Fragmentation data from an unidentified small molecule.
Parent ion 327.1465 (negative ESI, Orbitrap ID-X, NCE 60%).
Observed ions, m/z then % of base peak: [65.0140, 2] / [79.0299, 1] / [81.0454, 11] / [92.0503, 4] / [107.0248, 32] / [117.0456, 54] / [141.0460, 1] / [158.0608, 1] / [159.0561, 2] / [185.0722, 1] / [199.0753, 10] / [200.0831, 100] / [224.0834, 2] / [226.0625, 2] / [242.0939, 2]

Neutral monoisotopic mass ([M-H]-): 327.1465 + 1.0073 = 328.1538 Da
Filtering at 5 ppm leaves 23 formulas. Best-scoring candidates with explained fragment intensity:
C17H20N4O3 +0.7 ppm, 100%
C9H24N6O5S +2.7 ppm, 57%
C13H24F3N2O2P +3.1 ppm, 58%
C11H21N8O2P +3.9 ppm, 100%
Tie-break: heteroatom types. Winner C17H20N4O3 (+0.7 ppm, RDBE 10); runner-up C11H21N8O2P needs more element kinds.
Major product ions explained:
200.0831 C11H10N3O-, loss of C6H9NO2
107.0248 C5H3N2O-, loss of C12H16N2O2
92.0503 C6H6N-, loss of C11H13N3O3
81.0454 C4H5N2-, loss of C13H14N2O3
Correct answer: Cc1cc(=O)nc(-c2ccc(NC(=O)CC3COCCN3)cc2)[nH]1 with formula C17H20N4O3
